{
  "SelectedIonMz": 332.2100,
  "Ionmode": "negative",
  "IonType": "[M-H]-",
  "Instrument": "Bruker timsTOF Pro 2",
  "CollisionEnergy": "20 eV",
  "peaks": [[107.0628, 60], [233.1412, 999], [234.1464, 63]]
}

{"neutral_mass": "333.2165", "candidate_formulas": "C17H27N5O2 (+2.4 ppm), C15H32N3O3P (-2.6 ppm), C17H35NOS2 (+3.8 ppm), C12H28ClN9 (+5.0 ppm), C14H28F5N3 (-9.2 ppm); 13 CHNOPSFCl formulas within 10 ppm", "formula": "C17H27N5O2", "precursor_ion": "C17H26N5O2-", "smiles": "CCc1ncncc1C(=O)NC1CCN(C(=O)NC(C)(C)C)CC1"}
